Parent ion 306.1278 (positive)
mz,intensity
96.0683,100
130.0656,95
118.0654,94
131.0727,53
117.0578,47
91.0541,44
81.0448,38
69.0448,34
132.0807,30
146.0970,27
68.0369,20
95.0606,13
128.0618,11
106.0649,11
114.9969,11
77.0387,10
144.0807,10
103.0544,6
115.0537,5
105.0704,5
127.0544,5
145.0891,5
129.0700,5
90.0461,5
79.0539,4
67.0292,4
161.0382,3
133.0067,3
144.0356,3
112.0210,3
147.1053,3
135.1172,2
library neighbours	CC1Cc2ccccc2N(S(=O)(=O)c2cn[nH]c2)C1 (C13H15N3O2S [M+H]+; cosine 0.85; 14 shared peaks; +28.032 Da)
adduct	[M+H]+
neutral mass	305.1198
candidate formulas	C9H18F3N3O5 (+2.2 ppm), C15H19N3O2S (+2.4 ppm), C14H24ClNO2S (-3.6 ppm), C16H20NO3P (+8.0 ppm), C8H20FN3O8 (-9.6 ppm); 39 CHNOPSFCl formulas within 10 ppm
formula	C15H19N3O2S
fragments	131.0727 C9H9N+; 130.0656 C9H8N+; 118.0654 C8H8N+; 117.0578 C8H7N+; 96.0683 C5H8N2+
diagnostic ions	91.0541 = benzyl/tropylium
smiles	CCn1cc(S(=O)(=O)N2CCCCc3ccccc32)cn1
name	1-[(1-ethyl-1H-pyrazol-4-yl)sulfonyl]-2,3,4,5-tetrahydro-1H-1-benzazepine
instrument	Bruker timsTOF Pro 2
collision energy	60 eV
ccs	171.1
